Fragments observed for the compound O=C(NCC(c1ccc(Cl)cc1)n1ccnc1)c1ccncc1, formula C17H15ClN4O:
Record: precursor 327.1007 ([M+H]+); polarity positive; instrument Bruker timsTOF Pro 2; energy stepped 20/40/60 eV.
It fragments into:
69.0453 (rel. 32) 78.0344 (rel. 48) 106.0292 (rel. 89) 169.0887 (rel. 3) 204.0578 (rel. 5) 231.0689 (rel. 9) 259.0638 (rel. 100)
CCS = 182.2
